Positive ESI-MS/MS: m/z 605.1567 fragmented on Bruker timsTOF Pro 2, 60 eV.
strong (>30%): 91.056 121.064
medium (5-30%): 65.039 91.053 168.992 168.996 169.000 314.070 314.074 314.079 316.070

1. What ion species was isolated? [2M+Na]+
2. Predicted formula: C14H14FN3OS
3. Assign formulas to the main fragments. 91.053 C7H7+
4. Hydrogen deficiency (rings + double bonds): 9
5. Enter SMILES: c1sc(NCC)nc1C(=O)N1CCc2c(F)cccc21
